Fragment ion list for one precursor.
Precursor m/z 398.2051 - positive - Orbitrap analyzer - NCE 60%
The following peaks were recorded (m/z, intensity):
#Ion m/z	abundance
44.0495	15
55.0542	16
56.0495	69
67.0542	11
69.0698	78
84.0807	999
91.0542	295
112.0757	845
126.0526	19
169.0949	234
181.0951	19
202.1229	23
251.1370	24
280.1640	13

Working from [M+H]+: M = 398.2051 - 1.0073 = 397.1978 Da.
Elemental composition C20H26F3N3O2 (+0.3 ppm, RDBE 8), picked from 37 formulas within 5 ppm.
Reading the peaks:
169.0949 C6H12F3N2+, loss of C14H15NO2
112.0757 C6H10NO+, loss of C14H17F3N2O
91.0542 C7H7+, loss of C13H20F3N3O2; benzyl/tropylium
84.0807 C5H10N+, loss of C15H17F3N2O2; tetrahydropyridinium (piperidine type)
69.0698 C5H9+, loss of C15H18F3N3O2
Fragments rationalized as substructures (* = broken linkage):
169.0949 *N1CCN(CC(F)(F)F)CC1
91.0542 *Cc1ccccc1
84.0807 *C1CCCN(*)C1
Structure: C(F)(F)(F)CN1CCN(C(=O)C2CCCN(C(=O)Cc3ccccc3)C2)CC1 (C20H26F3N3O2).
